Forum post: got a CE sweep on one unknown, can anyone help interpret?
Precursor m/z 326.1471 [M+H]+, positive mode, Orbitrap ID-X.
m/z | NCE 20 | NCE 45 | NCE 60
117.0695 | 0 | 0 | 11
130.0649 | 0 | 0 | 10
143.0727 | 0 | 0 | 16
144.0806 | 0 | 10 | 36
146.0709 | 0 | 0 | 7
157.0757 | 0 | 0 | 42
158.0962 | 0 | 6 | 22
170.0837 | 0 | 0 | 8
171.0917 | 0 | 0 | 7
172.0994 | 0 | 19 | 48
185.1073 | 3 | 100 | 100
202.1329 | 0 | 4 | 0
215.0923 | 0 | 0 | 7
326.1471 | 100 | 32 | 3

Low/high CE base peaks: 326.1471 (C16H19F3N3O+) / 185.1073 (C12H13N2+).
Which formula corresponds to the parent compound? C16H18F3N3O. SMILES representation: Cn1nccc1-c1ccc(CCNC(=O)CCC(F)(F)F)cc1.
